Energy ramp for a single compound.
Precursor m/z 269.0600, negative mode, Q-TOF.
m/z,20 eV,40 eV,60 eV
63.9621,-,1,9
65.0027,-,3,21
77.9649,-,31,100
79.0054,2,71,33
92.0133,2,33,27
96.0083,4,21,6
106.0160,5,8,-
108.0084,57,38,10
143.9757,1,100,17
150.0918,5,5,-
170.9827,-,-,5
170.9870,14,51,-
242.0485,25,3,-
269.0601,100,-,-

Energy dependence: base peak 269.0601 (C11H13N2O4S-) at low CE -> 77.9649 (NO2S-) at high CE.
Q: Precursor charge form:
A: [M-H]-
Q: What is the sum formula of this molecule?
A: C11H14N2O4S
Q: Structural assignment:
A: N#Cc1ccc(S(=O)(=O)NCC2(O)CCCC2)o1
Q: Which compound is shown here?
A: 5-cyano-N-[(1-hydroxycyclopentyl)methyl]furan-2-sulfonamide
